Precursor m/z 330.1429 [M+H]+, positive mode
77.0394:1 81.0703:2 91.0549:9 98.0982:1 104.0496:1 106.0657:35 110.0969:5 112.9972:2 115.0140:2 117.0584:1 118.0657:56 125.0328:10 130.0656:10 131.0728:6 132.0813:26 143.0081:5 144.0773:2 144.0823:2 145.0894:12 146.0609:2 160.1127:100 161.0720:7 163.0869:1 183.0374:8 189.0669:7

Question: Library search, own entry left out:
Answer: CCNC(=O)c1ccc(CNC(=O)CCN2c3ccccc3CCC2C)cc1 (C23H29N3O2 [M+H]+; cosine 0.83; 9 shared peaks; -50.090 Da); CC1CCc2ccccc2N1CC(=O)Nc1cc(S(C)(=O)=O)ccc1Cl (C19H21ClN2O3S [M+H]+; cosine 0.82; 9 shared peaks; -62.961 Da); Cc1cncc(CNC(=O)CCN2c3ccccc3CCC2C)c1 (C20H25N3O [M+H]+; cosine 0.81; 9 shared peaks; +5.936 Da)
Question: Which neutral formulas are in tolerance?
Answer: C15H18F3N3O2 (+1.6 ppm), C13H23N5OS2 (+3.7 ppm), C12H25ClFN3O2S (+4.9 ppm); 48 CHNOPSFCl formulas within 10 ppm
Question: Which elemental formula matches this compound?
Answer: C15H18F3N3O2
Question: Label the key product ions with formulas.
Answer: 189.0669 C10H9N2O2+; 183.0374 C5H6F3N2O2+; 132.0813 C9H10N+; 131.0728 C9H9N+; 130.0656 C9H8N+; 125.0328 C3H4F3N2+; 118.0657 C8H8N+
Question: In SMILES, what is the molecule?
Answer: O=C(CN(CC1CC1)c1ccccc1)NC(=O)NCC(F)(F)F
Question: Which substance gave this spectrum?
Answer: 1-{2-[(cyclopropylmethyl)(phenyl)amino]acetyl}-3-(2,2,2-trifluoroethyl)urea
Question: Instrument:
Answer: Bruker timsTOF Pro 2
Question: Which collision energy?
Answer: 40 eV
Question: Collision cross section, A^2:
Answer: 174.6
